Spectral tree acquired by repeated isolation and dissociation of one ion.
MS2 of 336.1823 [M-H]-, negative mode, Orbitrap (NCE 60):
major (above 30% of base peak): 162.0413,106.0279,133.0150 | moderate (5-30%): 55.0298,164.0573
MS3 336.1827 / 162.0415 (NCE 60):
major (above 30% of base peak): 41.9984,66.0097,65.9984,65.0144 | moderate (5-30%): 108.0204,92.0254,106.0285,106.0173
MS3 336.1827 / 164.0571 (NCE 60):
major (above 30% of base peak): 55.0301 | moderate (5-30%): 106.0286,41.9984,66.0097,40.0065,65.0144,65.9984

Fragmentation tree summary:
C19H22N5O-, minus C13H18 gives C6H4N5O-
C19H22N5O-, minus C13H16 gives C6H6N5O-
formula: C19H23N5O
smiles: Cc1ccc(C2(CNc3nc4[nH]ncc4c(=O)[nH]3)CCCC2)c(C)c1
